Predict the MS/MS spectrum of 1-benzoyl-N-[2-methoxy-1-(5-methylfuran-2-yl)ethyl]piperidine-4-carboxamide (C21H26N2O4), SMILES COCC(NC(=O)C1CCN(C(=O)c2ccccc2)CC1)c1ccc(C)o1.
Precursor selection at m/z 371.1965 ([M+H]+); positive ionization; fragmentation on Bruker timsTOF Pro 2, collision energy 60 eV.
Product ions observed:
- moderate, 5–30 %: 111.0813; 107.0495; 95.0502; 81.0700
- intense, > 30 %: 109.0654; 105.0342; 79.0549; 77.0395
